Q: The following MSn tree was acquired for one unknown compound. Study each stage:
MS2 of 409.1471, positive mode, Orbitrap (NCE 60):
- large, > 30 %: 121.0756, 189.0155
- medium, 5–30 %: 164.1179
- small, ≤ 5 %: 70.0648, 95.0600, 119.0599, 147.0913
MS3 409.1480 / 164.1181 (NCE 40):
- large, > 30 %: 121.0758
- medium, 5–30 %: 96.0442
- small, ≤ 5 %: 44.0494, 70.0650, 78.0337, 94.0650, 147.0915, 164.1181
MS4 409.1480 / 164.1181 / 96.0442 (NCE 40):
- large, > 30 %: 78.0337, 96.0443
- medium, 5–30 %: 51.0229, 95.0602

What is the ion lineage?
C19H20F3N4O3+, minus C10H6F3NO3 gives C9H14N3+
{"adduct": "[M+H]+", "formula": "C19H19F3N4O3", "name": "N-{2-OXO-2-[4-(PYRIDIN-2-YL)PIPERAZIN-1-YL]ETHYL}-4-(TRIFLUOROMETHOXY)BENZAMIDE", "smiles": "c1ccnc(N2CCN(C(=O)CNC(=O)c3ccc(OC(F)(F)F)cc3)CC2)c1"}
